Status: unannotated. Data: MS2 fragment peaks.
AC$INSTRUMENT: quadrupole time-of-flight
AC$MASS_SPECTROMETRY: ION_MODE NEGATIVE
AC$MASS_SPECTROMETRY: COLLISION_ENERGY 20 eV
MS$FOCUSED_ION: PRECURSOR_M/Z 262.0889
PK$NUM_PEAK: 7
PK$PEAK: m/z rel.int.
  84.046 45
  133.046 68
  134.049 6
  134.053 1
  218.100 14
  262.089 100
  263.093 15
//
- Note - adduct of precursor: [M-H]-
- MolecularFormula: C14H14FNO3
- Which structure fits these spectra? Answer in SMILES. O=C(O)C1CC1C(=O)NC1CCc2cc(F)ccc21
